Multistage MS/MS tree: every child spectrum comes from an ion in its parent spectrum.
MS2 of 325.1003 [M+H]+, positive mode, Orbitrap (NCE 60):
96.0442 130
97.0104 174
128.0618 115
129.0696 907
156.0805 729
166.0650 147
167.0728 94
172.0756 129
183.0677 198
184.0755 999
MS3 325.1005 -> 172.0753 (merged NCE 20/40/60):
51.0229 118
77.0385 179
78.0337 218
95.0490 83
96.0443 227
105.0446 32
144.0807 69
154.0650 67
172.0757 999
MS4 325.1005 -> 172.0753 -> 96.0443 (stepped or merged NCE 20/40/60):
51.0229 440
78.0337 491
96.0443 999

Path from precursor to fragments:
C18H17N2O2S+ -(C7H7NOS)-> C11H10NO+ -(C6H4)-> C5H6NO+
Molecular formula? C18H16N2O2S. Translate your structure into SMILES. c1ccc(Oc2ncccc2CNC(=O)Cc2ccsc2)cc1. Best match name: N-[(2-PHENOXYPYRIDIN-3-YL)METHYL]-2-(THIOPHEN-3-YL)ACETAMIDE.
